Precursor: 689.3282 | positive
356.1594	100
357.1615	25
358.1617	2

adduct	[2M+Na]+
formula	C17H23N3O4
instrument	Bruker timsTOF Pro 2
collision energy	40 eV
ccs	253.0
